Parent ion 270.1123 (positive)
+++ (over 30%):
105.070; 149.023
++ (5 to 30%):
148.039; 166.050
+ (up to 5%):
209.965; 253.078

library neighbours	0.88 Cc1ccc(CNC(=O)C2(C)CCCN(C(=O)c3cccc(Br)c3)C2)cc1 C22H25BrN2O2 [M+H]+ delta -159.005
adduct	[M+H]+
neutral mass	269.1052
candidate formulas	C16H15NO3 (-0.6 ppm), C8H17ClFN5O2 (-1.7 ppm), C11H16ClN5O (+2.5 ppm), C11H15F4NO2 (+4.2 ppm); 14 CHNOPSFCl formulas within 5 ppm
formula	C16H15NO3
fragments	166.050 C8H8NO3+, 149.023 C8H5O3+, 148.039 C8H6NO2+, 105.070 C8H9+
smiles	CC(NC(=O)c1ccccc1C(=O)O)c1ccccc1
instrument	Orbitrap ID-X
collision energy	20% (normalized)
